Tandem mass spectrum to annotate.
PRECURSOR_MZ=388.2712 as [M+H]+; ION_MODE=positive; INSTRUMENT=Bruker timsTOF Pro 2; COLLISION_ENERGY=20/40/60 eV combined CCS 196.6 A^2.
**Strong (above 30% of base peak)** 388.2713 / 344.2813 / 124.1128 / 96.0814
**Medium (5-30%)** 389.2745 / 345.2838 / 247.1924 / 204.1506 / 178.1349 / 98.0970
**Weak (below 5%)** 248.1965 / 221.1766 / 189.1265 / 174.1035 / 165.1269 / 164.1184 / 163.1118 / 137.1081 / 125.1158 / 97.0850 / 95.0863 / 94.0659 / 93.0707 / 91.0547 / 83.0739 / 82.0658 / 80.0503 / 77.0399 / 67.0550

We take [M+H]+, so the intact neutral weighs 388.2712 - 1.0073 = 387.2639 Da.
Tolerance 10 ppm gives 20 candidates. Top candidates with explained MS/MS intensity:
C21H33N5O2 +1.3 ppm, 90%
C19H38N3O3P -3.0 ppm, 88%
C21H38FNO2S +8.2 ppm, 88%
Coverage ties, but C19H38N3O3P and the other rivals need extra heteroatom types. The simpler C21H33N5O2 is right (+1.3 ppm; RDBE 8).
Fragment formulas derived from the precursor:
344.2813 C20H34N5+, loss of carbon dioxide (CO2)
247.1924 C14H23N4+, loss of C7H11NO2
178.1349 C10H16N3+, loss of C11H18N2O2
124.1128 C8H14N+, loss of C13H20N4O2
96.0814 C6H10N+, loss of C15H24N4O2
Parts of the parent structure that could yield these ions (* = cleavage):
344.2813 *c1nc(N2CCN(C3CC4CCC(C3)N4C)CC2)cc(C(C)(C)C)n1
124.1128 *C1CC2CCC(C1)N2C
All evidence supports C21H33N5O2 with the connectivity CN1C2CCC1CC(N1CCN(c3cc(C(C)(C)C)nc(C(=O)O)n3)CC1)C2.
